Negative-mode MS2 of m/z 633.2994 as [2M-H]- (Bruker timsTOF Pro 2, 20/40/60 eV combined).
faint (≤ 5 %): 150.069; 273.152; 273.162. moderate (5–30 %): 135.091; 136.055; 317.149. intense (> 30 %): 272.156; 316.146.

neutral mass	317.1540
formula	C17H20FN3O2
fragments	316.146 C17H19FN3O2-; 272.156 C16H19FN3-; 135.091 C8H11N2-
name	2-(4-fluorophenyl)-2-[4-(1-methyl-1H-pyrazol-5-yl)piperidin-1-yl]acetic acid
smiles	Cn1nccc1C1CCN(C(C(=O)O)c2ccc(F)cc2)CC1
